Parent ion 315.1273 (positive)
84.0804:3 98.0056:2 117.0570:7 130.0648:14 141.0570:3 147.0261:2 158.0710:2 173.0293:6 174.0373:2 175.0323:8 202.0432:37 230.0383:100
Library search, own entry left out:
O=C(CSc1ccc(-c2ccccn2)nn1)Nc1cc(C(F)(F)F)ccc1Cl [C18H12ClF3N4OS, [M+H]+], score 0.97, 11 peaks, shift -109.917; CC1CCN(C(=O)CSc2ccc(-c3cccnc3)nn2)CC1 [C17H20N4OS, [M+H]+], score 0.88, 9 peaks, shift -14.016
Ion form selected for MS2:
[M+H]+
If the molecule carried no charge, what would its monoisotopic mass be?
314.1201
Formula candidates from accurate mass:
C12H23FO6S (+0.3 ppm), C16H18N4OS (-0.3 ppm), C13H19FN4O2S (-4.0 ppm), C11H22O10 (-4.1 ppm), C9H15FN10S (+4.6 ppm); 23 CHNOPSFCl formulas within 5 ppm
What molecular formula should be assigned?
C16H18N4OS
Best-matching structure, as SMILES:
c1cc(SCC(=O)N2CCCCC2)nnc1-c1ccccn1
Instrument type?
Orbitrap ID-X
CE:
merged NCE 15/20/60
